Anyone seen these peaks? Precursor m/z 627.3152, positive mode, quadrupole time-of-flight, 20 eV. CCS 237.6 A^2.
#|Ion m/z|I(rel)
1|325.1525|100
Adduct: [2M+Na]+
Formula: C17H22N2O3
Precursor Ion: C34H44N4NaO6+
